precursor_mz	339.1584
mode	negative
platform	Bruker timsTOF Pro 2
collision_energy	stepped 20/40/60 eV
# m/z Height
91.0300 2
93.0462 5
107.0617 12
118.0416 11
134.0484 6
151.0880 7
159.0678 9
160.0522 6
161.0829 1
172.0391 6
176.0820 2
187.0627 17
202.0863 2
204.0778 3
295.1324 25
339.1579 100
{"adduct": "[M-H]-", "candidate_formulas": "C16H24F4O3 (-1.4 ppm), C17H20N6O2 (+2.7 ppm), C9H21F5N6O2 (+3.1 ppm), C17H28N2OS2 (+4.0 ppm), C12H20F4N6O (+6.5 ppm); 49 CHNOPSFCl formulas within 10 ppm", "formula": "C17H20N6O2", "precursor_ion": "C17H19N6O2-", "fragments": "295.1324 C15H15N6O-; 187.0627 C9H7N4O-; 107.0617 C6H7N2-", "groups": "amide, pyridine, pyrazole", "smiles": "CC1Cc2c(C(=O)N(C)Cc3nnc4ccccn34)n[nH]c2C(C)O1"}
